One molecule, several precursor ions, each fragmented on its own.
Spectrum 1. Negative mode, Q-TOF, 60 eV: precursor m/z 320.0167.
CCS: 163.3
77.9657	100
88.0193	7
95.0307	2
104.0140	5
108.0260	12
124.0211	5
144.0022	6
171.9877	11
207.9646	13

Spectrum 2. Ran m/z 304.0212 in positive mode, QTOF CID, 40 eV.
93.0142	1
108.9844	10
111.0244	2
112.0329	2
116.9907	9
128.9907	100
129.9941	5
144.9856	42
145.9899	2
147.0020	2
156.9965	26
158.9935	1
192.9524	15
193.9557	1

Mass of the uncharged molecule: 321.0240 from 320.0167 as [M-H]-; 321.0245 from 304.0212 as [M+H-H2O]+.
1. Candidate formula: C12H13ClFNO4S
2. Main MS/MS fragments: from the [M-H]- precursor, 207.9646 C6H4ClFNO2S-; 171.9877 C6H3FNO2S-; 77.9657 NO2S-
3. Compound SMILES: O=C(O)C1CCC(NS(=O)(=O)c2ccc(F)cc2Cl)C1
